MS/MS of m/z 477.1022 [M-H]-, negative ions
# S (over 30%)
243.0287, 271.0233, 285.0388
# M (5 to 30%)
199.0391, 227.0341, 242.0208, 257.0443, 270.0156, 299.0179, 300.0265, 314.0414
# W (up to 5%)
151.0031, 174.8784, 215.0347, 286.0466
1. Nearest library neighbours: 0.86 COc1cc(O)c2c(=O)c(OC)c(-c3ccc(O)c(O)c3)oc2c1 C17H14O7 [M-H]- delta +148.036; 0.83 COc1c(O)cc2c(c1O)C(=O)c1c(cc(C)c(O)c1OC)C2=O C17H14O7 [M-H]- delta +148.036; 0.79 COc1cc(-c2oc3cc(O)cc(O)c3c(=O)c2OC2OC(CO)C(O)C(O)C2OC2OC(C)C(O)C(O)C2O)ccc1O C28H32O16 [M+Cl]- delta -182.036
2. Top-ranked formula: C22H22O12
3. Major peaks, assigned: 314.0414 C16H10O7-, 300.0265 C15H8O7-, 299.0179 C15H7O7-, 286.0466 C15H10O6-, 285.0388 C15H9O6-, 271.0233 C14H7O6-, 270.0156 C14H6O6-, 257.0443 C14H9O5-
4. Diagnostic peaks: 151.0031 = flavonoid A-ring RDA ion (1,3A-)
5. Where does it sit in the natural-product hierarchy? Shikimates and Phenylpropanoids; Flavonoids
6. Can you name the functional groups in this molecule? phenol; alcohol; methoxy; glycoside; benzene ring
7. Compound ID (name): Isorhamnetin 3-galactoside
8. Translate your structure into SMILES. COc1cc(-c2oc3cc(O)cc(O)c3c(=O)c2OC2OC(CO)C(O)C(O)C2O)ccc1O
9. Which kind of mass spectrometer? Orbitrap ID-X
10. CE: NCE 60
